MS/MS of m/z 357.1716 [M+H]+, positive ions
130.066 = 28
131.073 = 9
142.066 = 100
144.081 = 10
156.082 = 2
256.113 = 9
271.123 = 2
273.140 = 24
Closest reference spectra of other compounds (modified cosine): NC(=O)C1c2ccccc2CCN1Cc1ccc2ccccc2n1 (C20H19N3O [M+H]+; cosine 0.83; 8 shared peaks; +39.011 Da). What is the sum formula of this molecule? C22H20N4O. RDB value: 15. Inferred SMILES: Cc1nnc(C2Cc3ccccc3CN2Cc2cccc3cccnc23)o1. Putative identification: 8-{[3-(5-methyl-1,3,4-oxadiazol-2-yl)-1,2,3,4-tetrahydroisoquinolin-2-yl]methyl}quinoline. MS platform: Bruker timsTOF Pro 2. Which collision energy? 40 eV. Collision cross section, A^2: 181.6.
